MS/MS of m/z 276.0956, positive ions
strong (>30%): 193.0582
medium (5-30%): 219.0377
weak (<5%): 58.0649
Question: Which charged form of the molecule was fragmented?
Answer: [M+H]+
Question: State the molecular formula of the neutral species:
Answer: C11H12F3N3O2
Question: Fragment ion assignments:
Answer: 219.0377 C8H6F3N2O2+, 193.0582 C7H8F3N2O+, 58.0649 C3H8N+
Question: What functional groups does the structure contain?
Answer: urea, pyridine, trifluoromethyl
Question: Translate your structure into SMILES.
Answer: C(=O)(Nc1cccn(CC(F)(F)F)c1=O)NC1CC1
Question: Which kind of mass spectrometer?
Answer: Orbitrap ID-X
Question: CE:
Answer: 20% (normalized)
